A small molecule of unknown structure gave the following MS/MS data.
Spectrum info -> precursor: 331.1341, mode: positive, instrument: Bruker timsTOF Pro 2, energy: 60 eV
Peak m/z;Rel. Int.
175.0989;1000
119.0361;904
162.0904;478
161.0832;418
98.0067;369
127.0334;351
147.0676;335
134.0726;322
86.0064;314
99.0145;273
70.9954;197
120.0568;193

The [M+H]+ assignment implies a neutral mass of 331.1341 - 1.0073 = 330.1268 Da.
Accurate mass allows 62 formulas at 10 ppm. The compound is C15H18N6OS (+1.6 ppm, 10 rings plus double bonds).
Fragment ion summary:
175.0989 C9H11N4+, loss of C6H8N2OS
161.0832 C8H9N4+, loss of C7H10N2OS
127.0334 C5H7N2S+, loss of C10H12N4O
119.0361 C5H3N4+, loss of C10H16N2OS
99.0145 C4H5NS+, loss of C11H14N5O
98.0067 C4H4NS+, loss of C11H15N5O
86.0064 C3H4NS+, loss of C12H15N5O
Product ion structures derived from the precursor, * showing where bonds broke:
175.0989 *c1cc(C(C)(C)C)n2ncnc2n1
127.0334 *N(C)Cc1ccns1
119.0361 *c1cc(*)n2ncnc2n1
99.0145 *Cc1ccns1
The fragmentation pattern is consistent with c1c(C(=O)N(C)Cc2ccns2)nc2ncnn2c1C(C)(C)C, formula C15H18N6OS.
